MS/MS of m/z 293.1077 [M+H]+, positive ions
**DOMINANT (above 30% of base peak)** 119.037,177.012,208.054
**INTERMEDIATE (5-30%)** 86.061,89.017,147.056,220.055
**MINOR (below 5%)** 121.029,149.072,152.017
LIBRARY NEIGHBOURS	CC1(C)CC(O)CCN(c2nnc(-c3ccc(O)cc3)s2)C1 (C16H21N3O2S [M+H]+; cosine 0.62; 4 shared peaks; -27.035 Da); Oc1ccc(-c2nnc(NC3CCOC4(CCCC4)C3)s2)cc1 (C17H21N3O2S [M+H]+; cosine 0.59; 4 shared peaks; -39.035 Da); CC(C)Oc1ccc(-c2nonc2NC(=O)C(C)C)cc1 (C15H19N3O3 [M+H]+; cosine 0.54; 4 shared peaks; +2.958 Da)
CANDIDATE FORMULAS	C13H16N4O2S (+3.5 ppm), C9H16N4O7 (-5.1 ppm), C10H20N4O2S2 (-8.0 ppm), C17H18ClFO (-8.9 ppm); 42 CHNOPSFCl formulas within 10 ppm
FORMULA	C13H16N4O2S
RDBE	8
SMILES	CNC(=O)CCN(C)c1nnc(-c2ccc(O)cc2)s1
INSTRUMENT	Bruker timsTOF Pro 2
COLLISION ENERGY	40 eV
CCS	168.6
